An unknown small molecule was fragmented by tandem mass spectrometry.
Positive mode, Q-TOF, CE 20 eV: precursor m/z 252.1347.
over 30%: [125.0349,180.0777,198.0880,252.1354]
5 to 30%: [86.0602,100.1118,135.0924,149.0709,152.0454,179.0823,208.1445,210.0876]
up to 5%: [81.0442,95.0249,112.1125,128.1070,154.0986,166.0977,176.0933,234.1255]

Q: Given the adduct [M+H]+, what is the neutral mass? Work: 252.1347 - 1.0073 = 251.1274 Da.
Within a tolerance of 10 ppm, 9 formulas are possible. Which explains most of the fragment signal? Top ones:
C12H17N3O3 +1.7 ppm, 100%
C10H19F2N3S +2.6 ppm, 69%
C10H22NO4P -4.9 ppm, 79%
C7H18ClN7O +5.1 ppm, 93%
C11H22ClNO3 -5.6 ppm, 76%
The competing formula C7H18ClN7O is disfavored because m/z 208.1445, explained by C12H17N3O3 as C11H18N3O+, is not a subformula ion of it.
Formula C12H17N3O3 matches the most product ion signal (+1.7 ppm, 6 rings plus double bonds).
Key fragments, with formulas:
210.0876 C9H12N3O3+, loss of C3H6
208.1445 C11H18N3O+, loss of carbon dioxide (CO2)
198.0880 C8H12N3O3+, loss of C4H6
180.0777 C8H10N3O2+, loss of C4H8O
152.0454 C6H6N3O2+, loss of C6H12O
149.0709 C8H9N2O+, loss of C4H9NO2
125.0349 C5H5N2O2+, loss of C7H13NO
100.1118 C6H14N+, loss of C6H4N2O3
86.0602 C4H8NO+, loss of C8H10N2O2
Substructure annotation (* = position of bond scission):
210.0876 *CN(CC)C(=O)Cn1cc(C(=O)O)cn1
208.1445 *c1cnn(CC(=O)N(CC)CC2CC2)c1
198.0880 *N(CC)C(=O)Cn1cc(C(=O)O)cn1
180.0777 *C(=O)c1cnn(CC(=O)N(*)CC)c1
Solution: 1-{[(cyclopropylmethyl)(ethyl)carbamoyl]methyl}-1H-pyrazole-4-carboxylic acid (C12H17N3O3), SMILES CCN(CC1CC1)C(=O)Cn1cc(C(=O)O)cn1.
